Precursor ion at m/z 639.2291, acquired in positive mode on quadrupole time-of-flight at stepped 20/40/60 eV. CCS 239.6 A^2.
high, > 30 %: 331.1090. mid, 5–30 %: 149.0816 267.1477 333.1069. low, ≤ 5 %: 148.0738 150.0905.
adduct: [2M+Na]+
formula: C15H20N2O3S
fragments: 331.1090 C15H20N2NaO3S+; 148.0738 C7H11NNaO+
smiles: CC(=O)N1CCCC(S(=O)(=O)N2CCc3ccccc32)C1
